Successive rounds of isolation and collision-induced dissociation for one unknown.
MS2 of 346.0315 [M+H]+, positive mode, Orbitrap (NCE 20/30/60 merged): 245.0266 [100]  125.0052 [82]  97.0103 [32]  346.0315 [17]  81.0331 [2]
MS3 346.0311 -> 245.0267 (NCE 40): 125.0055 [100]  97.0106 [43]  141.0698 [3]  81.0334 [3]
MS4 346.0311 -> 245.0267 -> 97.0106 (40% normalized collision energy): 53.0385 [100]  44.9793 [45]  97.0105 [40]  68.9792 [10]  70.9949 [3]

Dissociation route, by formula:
C15H12N3O3S2+ -(C2H3N3S)-> C13H9O3S+ -(C8H4O3)-> C5H5S+
Q: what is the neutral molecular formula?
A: C15H11N3O3S2
Q: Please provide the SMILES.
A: O=C(Nc1nncs1)c1ccc(S(=O)(=O)c2ccccc2)cc1
